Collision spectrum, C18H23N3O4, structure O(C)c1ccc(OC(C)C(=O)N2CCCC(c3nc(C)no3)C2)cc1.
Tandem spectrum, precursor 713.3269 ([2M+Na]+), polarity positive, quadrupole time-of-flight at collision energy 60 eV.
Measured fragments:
**major [30-100%]** 188.079 [C8H11N3NaO+] / 368.159 [C18H23N3NaO4+] / 158.022 / 237.102
**moderate [5-30%]** 145.039 / 151.075 [C9H11O2+] / 244.107 [C11H15N3NaO2+] / 168.116 / 223.134 / 201.054 [C12H9O3+] / 222.124 [C11H16N3O2+]
**minor [0-5%]** 244.113
CCS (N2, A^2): 257.4
